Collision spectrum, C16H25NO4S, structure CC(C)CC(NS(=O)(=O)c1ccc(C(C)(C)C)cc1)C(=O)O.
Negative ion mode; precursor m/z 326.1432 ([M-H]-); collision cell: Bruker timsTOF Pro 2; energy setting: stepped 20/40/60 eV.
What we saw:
63.9624|37; 132.0822|32; 133.1027|186; 148.1137|64; 149.0974|31; 196.0441|63; 197.0640|858; 212.0759|541; 326.1442|1000
